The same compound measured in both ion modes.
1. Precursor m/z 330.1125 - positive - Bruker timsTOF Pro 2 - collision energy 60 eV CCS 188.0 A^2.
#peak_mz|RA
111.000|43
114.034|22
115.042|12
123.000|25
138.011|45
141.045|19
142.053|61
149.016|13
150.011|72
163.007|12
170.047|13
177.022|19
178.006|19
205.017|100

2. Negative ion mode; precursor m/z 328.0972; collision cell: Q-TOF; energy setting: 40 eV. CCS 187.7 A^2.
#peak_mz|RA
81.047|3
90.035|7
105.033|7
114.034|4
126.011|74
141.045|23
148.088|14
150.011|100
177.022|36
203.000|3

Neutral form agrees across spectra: 329.1052 from 330.1125 as [M+H]+; 329.1045 from 328.0972 as [M-H]-.
1. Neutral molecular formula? C16H16ClN5O
2. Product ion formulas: from the [M+H]+ precursor, 205.017 C10H6ClN2O+; 177.022 C9H6ClN2+; 142.053 C9H6N2+; 141.045 C9H5N2+; 111.000 C6H4Cl+
3. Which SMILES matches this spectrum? CCCn1cc(NC(=O)c2cnn(-c3ccccc3Cl)c2)cn1
